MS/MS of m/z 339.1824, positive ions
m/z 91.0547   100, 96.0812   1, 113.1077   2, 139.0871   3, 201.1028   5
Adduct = [M+H]+
Formula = C19H22N4O2
Smiles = CN(C)CC#CCNC(=O)Nc1cccn(Cc2ccccc2)c1=O
Instrument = Bruker timsTOF Pro 2
Collision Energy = 40 eV
Ccs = 175.9
